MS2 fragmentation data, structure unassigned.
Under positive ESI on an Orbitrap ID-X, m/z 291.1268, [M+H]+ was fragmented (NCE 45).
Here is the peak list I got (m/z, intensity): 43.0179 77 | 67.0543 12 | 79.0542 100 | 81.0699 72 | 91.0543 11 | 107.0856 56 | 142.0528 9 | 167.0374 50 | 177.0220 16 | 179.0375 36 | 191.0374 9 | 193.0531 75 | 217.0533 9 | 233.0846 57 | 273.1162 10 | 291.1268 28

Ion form [M+H]+; neutral M computed as 291.1268 - 1.0073 = 290.1195.
Accurate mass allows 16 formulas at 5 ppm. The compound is C16H19ClN2O (+3.2 ppm, 8 rings plus double bonds).
The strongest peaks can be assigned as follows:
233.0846 C13H14ClN2+, loss of C3H6O
193.0531 C10H10ClN2+, loss of C6H10O
179.0375 C9H8ClN2+, loss of C7H12O
177.0220 C9H6ClN2+, loss of C7H14O
167.0374 C8H8ClN2+, loss of C8H12O
107.0856 C8H11+, loss of C8H9ClN2O
81.0699 C6H9+, loss of C10H11ClN2O
79.0542 C6H7+, loss of C10H13ClN2O
43.0179 C2H3O+, loss of C14H17ClN2
Record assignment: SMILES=Cc1c(N2C3CCC2CC(C)(O)C3)ccc(C#N)c1Cl; formula=C16H19ClN2O
